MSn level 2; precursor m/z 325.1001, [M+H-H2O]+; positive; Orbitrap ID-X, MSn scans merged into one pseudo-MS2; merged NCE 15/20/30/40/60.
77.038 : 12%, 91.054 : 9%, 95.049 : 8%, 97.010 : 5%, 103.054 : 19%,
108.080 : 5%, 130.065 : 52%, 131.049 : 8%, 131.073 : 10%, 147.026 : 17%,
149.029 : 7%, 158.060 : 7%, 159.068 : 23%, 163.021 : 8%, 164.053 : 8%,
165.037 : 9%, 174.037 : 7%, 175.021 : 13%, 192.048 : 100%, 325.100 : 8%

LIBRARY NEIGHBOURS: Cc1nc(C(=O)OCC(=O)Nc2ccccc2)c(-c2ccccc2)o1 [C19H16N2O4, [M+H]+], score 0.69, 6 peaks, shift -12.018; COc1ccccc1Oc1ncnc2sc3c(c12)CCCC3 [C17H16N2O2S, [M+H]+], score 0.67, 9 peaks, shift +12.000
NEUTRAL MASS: 342.1038
FORMULA: C18H18N2O3S
FRAGMENTS: 192.048 C10H10NOS+, 175.021 C10H7OS+, 165.037 C9H9OS+, 163.021 C9H7OS+, 159.068 C10H9NO+, 147.026 C9H7S+, 91.054 C7H7+, 77.038 C6H5+
SMILES: Cc1ccccc1NC(=O)NCC(O)c1ccc(-c2ccco2)s1
